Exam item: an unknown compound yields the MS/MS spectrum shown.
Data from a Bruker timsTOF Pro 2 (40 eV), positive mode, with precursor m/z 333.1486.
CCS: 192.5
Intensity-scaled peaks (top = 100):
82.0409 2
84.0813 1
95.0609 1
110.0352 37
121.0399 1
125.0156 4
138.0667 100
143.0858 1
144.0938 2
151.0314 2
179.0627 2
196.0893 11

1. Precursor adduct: [M+H]+
2. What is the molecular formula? C17H21ClN4O
3. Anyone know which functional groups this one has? urea, benzene ring, piperidine, pyrazole, aryl chloride
4. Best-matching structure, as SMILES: CCn1cc(NC(=O)N2CCC(c3ccc(Cl)cc3)CC2)cn1
5. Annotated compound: 4-(4-chlorophenyl)-N-(1-ethyl-1H-pyrazol-4-yl)piperidine-1-carboxamide
